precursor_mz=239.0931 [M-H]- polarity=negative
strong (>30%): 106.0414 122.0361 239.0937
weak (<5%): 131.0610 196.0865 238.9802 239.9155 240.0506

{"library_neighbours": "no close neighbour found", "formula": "C13H12N4O", "precursor_ion": "C13H11N4O-", "groups": "benzene ring; pyrazole", "smiles": "Cc1cccc(-c2noc(-c3cc(C)n[nH]3)n2)c1", "instrument": "Bruker timsTOF Pro 2", "collision_energy": "20/40/60 eV combined", "ccs": "247.3"}
